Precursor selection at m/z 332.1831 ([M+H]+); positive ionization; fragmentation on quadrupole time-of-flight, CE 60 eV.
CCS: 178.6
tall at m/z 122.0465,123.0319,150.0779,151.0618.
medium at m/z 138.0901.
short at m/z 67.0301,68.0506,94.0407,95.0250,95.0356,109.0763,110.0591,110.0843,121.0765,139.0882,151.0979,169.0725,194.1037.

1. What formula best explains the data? C15H21N7O2
2. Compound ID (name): 3-(3,5-dimethyl-1H-pyrazol-4-yl)-4-{4H,5H,6H,7H-[1,2,4]triazolo[1,5-a]pyrimidine-2-carbonyl}morpholine
3. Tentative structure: Cc1n[nH]c(C)c1C1COCCN1C(=O)c1nc2n(n1)CCCN2
